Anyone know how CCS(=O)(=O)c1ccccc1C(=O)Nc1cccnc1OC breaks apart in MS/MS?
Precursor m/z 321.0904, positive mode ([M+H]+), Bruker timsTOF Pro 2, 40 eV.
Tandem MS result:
strong (>30%): 168.9960 [C7H5O3S+]
medium (5-30%): 81.0452 [C4H5N2+] 197.0277 [C9H9O3S+]
weak (<5%): 97.0108 [C5H5S+] 104.0259 [C7H4O+] 109.0399 [C5H5N2O+] 141.0007 [C6H5O2S+] 151.9932 [C7H4O2S+] 153.0005 [C7H5O2S+] 183.0115 [C8H7O3S+] 212.0590 [C12H8N2O2+] 227.0827 [C13H11N2O2+]
Collision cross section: 170.7
